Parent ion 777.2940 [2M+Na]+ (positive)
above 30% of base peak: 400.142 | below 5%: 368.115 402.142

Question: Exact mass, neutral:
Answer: 377.1522
Question: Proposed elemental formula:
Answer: C17H23N5O3S
Question: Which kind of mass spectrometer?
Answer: Bruker timsTOF Pro 2
Question: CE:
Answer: 40 eV
Question: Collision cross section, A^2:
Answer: 268.7
